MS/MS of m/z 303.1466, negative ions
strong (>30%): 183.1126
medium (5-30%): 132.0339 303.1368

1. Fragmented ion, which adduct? [M-H]-
2. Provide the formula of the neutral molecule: C15H20N4O3
3. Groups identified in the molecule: amide; urea; pyridine; piperazine
4. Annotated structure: O=C(Nc1cccnc1)N1CCN(C(=O)C2CCCO2)CC1
5. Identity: 4-(oxolane-2-carbonyl)-N-(pyridin-3-yl)piperazine-1-carboxamide
6. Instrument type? Bruker timsTOF Pro 2
7. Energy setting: 20 eV
8. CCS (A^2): 186.6
